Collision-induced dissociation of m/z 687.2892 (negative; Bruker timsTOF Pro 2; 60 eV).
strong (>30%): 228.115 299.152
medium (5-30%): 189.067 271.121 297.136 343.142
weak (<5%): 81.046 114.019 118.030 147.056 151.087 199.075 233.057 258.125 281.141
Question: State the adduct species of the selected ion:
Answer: [2M-H]-
Question: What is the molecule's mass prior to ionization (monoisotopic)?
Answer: 344.1485
Question: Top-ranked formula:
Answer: C17H20N4O4
Question: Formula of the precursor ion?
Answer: C34H39N8O8-
Question: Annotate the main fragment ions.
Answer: 299.152 C16H19N4O2-; 297.136 C16H17N4O2-; 271.121 C14H15N4O2-; 228.115 C13H14N3O-; 189.067 C10H9N2O2-
Question: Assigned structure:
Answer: CCn1nc(C)cc1C(=O)Nc1ccc(C(=O)NC(C)C(=O)O)cc1
